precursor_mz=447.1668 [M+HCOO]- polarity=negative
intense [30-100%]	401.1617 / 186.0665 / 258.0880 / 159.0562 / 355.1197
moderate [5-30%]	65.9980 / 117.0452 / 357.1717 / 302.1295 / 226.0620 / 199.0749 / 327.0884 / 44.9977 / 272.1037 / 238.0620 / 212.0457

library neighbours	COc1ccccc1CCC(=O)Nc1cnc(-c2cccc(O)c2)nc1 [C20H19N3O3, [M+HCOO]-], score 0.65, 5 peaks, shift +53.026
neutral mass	402.1692
candidate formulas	C11H22F4N10S (+0.1 ppm), C23H22N4O3 (-1.5 ppm), C21H21F3N4O (+4.6 ppm); 62 CHNOPSFCl formulas within 5 ppm
formula	C23H22N4O3
fragments	401.1617 C23H21N4O3-; 357.1717 C22H21N4O-; 355.1197 C21H15N4O2-; 258.0880 C13H12N3O3-; 226.0620 C12H8N3O2-; 199.0749 C11H9N3O-; 186.0665 C10H8N3O-; 44.9977 CHO2-
neutral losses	CH2O2 (formic acid from the adduct) to 401.1617
smiles	CCOC(=O)c1nn(-c2ccccc2)c(=O)cc1NCCc1c[nH]c2ccccc12
instrument	Orbitrap ID-X, MSn scans merged into one pseudo-MS2
collision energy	stepped or merged NCE 15/20/40/60
